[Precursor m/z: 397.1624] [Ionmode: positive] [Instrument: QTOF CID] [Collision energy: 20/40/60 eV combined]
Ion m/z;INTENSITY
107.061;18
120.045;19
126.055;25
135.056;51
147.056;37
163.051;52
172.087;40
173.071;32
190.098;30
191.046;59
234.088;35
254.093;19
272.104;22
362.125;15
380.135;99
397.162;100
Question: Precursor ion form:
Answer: [M+H]+
Question: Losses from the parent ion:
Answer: H3N (ammonia) to 380.135
Question: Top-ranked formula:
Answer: C19H20N6O4
Question: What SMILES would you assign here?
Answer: NC(=O)c1cccnc1N1CCN(C(=O)CCc2nc(-c3ccoc3)no2)CC1
Question: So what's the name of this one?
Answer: 2-(4-{3-[3-(furan-3-yl)-1,2,4-oxadiazol-5-yl]propanoyl}piperazin-1-yl)pyridine-3-carboxamide
